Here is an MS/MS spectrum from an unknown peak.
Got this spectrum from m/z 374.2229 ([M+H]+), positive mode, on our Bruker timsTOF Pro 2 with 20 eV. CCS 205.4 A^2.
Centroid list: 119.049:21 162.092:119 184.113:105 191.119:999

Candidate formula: C24H27N3O
Elucidated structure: Cc1[nH]c2ccccc2c1C1=CCN(Cc2cccc(C(=O)N(C)C)c2)CC1
